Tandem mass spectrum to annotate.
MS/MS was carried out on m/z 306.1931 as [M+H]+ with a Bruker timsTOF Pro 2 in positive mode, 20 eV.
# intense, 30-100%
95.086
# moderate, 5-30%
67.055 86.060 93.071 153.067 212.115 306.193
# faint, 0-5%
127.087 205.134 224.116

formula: C15H23N5O2
smiles: CN(C)C(=O)Cn1cc(C(=O)N(C)C(C2CC2)C2CC2)nn1
